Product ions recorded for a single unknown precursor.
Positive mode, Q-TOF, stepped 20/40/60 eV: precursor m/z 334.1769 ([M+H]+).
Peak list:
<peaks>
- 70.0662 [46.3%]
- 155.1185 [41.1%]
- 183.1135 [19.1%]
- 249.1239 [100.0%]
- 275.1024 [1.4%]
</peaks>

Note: [M+H]+ assumed; M = 334.1769 - 1.0073 = 333.1696 Da.
The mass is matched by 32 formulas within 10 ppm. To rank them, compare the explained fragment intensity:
C10H23N9O2S +0.2 ppm, 100%
C17H23N3O4 +2.3 ppm, 100%
C12H24ClN7O2 +4.9 ppm, 100%
C11H24N7O3P +5.4 ppm, 100%
Coverage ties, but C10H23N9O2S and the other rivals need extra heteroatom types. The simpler C17H23N3O4 is right (+2.3 ppm; RDBE 8).
Can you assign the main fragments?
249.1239 C13H17N2O3+, loss of C4H7NO
183.1135 C9H15N2O2+, loss of C8H9NO2
155.1185 C8H15N2O+, loss of C9H9NO3
70.0662 C4H8N+, loss of C13H16N2O4; pyrrolinium (proline/pyrrolidine immonium)
Record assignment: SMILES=Cc1cc(NC(=O)C2CCCN2C(=O)NC(C)C)ccc1C(=O)O; formula=C17H23N3O4
